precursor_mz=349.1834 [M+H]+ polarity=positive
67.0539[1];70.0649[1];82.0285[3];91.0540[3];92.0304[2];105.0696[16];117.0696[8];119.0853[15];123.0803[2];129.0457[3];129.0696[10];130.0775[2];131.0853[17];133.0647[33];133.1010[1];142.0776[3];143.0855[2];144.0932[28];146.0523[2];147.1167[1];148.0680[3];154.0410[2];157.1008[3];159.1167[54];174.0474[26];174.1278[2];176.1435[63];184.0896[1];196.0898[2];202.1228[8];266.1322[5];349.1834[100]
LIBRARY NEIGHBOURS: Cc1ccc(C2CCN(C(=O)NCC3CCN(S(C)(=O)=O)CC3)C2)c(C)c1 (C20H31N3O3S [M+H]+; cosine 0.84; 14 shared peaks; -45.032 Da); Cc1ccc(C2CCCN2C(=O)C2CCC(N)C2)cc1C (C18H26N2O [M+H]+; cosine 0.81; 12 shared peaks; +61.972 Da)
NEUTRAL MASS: 348.1762
FORMULA: C18H22F2N4O
FRAGMENTS: 176.1435 C12H18N+, 174.0474 C6H6F2N3O+, 159.1167 C12H15+
GROUPS: urea; benzene ring; pyrrolidine; pyrazole
SMILES: C1(c2cc(C)cc(C)c2)CCN(C(=O)Nc2cnn(CC(F)F)c2)C1
INSTRUMENT: Orbitrap ID-X
COLLISION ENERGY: stepped or merged NCE 20/30/60
